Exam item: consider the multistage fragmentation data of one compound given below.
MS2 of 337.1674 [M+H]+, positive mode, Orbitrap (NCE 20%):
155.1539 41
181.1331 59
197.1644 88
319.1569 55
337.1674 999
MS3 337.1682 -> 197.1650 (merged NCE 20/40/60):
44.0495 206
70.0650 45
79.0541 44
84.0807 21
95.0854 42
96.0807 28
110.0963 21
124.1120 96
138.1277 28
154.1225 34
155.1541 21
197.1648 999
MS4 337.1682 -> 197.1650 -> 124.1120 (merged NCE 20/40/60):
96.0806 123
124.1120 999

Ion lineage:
C18H26ClN2O2+ -(C7H5ClO)-> C11H21N2O+ -(C3H7NO)-> C8H14N+
formula: C18H25ClN2O2
smiles: c1cc(Cl)ccc1C(O)CC(=O)N1CCCC1C1CCCN1C
